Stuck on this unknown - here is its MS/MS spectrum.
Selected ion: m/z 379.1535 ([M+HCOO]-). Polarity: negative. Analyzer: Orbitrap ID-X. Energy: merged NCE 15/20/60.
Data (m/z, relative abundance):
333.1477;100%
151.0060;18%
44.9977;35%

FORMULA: C17H23ClN4O
GROUPS: amide; benzene ring; aryl chloride
NAME: 2-chloro-N-(1,1,3,3-tetramethylbutyl)-5-(4H-1,2,4-triazol-4-yl)benzamide
SMILES: n1(-c2ccc(Cl)c(C(=O)NC(C)(C)CC(C)(C)C)c2)cnnc1
